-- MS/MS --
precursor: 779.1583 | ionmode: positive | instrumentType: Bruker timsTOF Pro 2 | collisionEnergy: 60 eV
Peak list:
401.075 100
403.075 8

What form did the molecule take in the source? [2M+Na]+. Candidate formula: C18H16F2N2O3S. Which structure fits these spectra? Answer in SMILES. c1(F)ccc(F)cc1C(=O)N1CSCC1C(=O)Nc1ccc(OC)cc1.
